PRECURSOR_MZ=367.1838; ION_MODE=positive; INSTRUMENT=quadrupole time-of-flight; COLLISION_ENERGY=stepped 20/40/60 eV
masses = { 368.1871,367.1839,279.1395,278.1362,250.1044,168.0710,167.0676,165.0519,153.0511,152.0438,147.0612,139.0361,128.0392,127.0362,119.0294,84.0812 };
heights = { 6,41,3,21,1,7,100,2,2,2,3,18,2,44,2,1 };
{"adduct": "[M+H]+", "precursor_ion": "C19H25F2N2O3+", "formula": "C19H24F2N2O3", "groups": "carboxylic acid, amide, tertiary amine, benzene ring, piperidine, aryl fluoride", "smiles": "CN(CC(=O)O)C1CCN(C(=O)C2(c3ccc(F)cc3F)CCC2)CC1"}
